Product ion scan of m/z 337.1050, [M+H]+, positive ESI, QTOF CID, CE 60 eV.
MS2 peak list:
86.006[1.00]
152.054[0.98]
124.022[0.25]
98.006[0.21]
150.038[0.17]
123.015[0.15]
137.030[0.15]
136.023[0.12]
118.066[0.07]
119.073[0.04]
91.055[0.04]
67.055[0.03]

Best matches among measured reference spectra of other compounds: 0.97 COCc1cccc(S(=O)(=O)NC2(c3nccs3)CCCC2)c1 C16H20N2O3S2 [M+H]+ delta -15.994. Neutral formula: C16H20N2O2S2. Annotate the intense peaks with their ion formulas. 152.054 C8H10NS+, 150.038 C8H8NS+, 137.030 C7H7NS+, 136.023 C7H6NS+, 124.022 C6H6NS+, 123.015 C6H5NS+, 98.006 C4H4NS+, 86.006 C3H4NS+. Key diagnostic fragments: 91.055 = benzyl/tropylium. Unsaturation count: 8. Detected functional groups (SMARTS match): sulfonamide; benzene ring; thiazole. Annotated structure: CCc1cccc(S(=O)(=O)NC2(c3nccs3)CCCC2)c1.
